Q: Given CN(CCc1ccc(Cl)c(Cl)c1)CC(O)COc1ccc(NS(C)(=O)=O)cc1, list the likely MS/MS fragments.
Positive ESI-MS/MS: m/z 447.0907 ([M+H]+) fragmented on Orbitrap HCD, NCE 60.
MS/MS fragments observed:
       m/z     height annotation
    44.049         14     C2H6N+
   102.046         10      C8H6+
   102.091         18   C5H12NO+
   137.015         41    C8H6Cl+
   158.976          6   C7H5Cl2+
   172.992        100   C8H7Cl2+
   202.019         22 C9H10Cl2N+
   216.034         14 C10H12Cl2N+
